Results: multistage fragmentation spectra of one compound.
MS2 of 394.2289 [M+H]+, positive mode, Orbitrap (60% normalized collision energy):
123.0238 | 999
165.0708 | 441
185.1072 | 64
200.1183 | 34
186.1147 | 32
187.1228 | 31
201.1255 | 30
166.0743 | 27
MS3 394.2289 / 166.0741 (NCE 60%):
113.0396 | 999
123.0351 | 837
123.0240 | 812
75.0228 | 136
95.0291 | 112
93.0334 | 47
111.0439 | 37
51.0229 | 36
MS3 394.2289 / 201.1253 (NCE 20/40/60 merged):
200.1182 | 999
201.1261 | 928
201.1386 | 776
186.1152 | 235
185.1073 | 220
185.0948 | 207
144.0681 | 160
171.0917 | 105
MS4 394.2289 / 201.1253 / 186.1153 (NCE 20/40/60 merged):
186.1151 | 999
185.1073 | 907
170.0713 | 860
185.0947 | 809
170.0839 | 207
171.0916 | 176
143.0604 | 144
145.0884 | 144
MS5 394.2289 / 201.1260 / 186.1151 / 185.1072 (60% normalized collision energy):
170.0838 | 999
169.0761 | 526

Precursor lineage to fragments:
C24H29FN3O+, minus C12H14FO gives C12H15N3+, minus HN gives C12H14N2+, minus H gives C12H13N2+
- Determine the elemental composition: C24H28FN3O
- Which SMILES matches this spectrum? CN1CCN2c3c(cccc31)C1CN(CCCC(=O)c3ccc(F)cc3)CCC12
- What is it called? lumateperone
